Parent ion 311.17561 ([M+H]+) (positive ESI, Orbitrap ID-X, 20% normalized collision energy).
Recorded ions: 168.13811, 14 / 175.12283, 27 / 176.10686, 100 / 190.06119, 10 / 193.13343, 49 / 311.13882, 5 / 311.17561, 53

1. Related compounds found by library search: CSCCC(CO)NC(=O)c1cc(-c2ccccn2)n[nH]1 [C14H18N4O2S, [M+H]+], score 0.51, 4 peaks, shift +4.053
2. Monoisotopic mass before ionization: 310.1681
3. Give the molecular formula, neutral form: C19H22N2O2
4. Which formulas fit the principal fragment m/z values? 193.13343 C11H17N2O+; 176.10686 C11H14NO+; 175.12283 C11H15N2+
5. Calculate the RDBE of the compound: 10
6. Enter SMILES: O=C(Cc1ccccc1)NCCCNC(=O)Cc1ccccc1
